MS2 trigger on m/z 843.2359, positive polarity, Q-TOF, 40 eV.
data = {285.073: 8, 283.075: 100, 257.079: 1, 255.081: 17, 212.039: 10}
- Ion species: [2M+H]+
- neutral_monoisotopic_mass: 421.1130
- What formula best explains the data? C19H23N3O4S2
- Parent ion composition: C38H47N6O8S4+
- Peak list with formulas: 212.039 C9H10NO3S+
- Molecular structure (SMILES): CSc1ccccc1NC(=O)CN(C)C(=O)c1cccc(S(=O)(=O)N(C)C)c1
